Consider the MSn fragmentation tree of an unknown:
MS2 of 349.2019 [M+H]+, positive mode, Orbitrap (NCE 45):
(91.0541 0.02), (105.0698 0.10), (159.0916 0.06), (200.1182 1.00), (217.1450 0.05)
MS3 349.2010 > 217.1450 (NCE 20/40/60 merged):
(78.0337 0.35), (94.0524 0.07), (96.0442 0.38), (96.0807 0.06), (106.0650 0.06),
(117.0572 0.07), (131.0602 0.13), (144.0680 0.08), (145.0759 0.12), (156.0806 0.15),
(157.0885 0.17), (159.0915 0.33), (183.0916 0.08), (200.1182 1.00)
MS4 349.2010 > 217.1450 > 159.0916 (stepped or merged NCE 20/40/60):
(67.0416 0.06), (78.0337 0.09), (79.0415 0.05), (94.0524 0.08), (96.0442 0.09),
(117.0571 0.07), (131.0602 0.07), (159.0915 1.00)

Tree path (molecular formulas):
C21H25N4O+ -(C9H8O)-> C12H17N4+ -(C2H6N2)-> C10H11N2+
Formula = C21H24N4O
Smiles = c1cccc(CCC(=O)NCCc2c(C)nn(-c3ccccn3)c2C)c1
